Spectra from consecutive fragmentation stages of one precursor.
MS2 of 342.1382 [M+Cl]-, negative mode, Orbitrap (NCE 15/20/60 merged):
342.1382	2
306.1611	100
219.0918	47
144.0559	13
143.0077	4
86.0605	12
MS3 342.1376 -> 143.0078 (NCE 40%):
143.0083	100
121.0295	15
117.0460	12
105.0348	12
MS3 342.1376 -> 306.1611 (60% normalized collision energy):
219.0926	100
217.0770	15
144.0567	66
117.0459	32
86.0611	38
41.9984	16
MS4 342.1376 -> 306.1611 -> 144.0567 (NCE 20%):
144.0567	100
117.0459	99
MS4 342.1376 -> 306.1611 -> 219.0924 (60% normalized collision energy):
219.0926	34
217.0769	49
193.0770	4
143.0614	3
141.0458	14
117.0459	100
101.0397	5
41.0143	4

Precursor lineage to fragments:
C19H21ClN3O- -(ClH)-> C19H20N3O- -(C11H14O)-> C8H6N3-
C19H21ClN3O- -(ClH)-> C19H20N3O- -(C4H9NO)-> C15H11N2-
{"formula": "C19H21N3O", "smiles": "CC(C)C(=O)NC(Cc1ccccc1)c1nc2ccccc2[nH]1"}
